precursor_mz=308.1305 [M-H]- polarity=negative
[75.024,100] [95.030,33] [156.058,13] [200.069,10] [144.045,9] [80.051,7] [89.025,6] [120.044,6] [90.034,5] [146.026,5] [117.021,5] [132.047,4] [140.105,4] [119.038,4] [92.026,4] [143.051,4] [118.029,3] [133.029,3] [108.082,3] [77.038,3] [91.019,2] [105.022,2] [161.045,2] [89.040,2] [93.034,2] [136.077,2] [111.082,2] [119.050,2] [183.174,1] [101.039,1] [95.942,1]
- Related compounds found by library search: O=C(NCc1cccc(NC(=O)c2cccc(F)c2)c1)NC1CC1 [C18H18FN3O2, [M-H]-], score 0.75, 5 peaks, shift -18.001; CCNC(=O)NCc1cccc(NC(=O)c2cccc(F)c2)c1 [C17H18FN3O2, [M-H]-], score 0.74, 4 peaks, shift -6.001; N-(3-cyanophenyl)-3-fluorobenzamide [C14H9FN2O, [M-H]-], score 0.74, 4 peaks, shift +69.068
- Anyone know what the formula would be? C16H20FNO4
- Formula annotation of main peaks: 144.045 C9H6NO-, 120.044 C7H6NO-, 119.038 C7H5NO-, 95.030 C6H4F-, 92.026 C6H4O-, 90.034 C6H4N-, 80.051 C5H6N-, 75.024 C6H3-
- Best-matching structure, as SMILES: CCCC1(CO)CCN(C(=O)c2ccc(C(=O)O)cc2F)C1
- Which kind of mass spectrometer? Bruker timsTOF Pro 2
- Collision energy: 60 eV
- CCS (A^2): 181.8
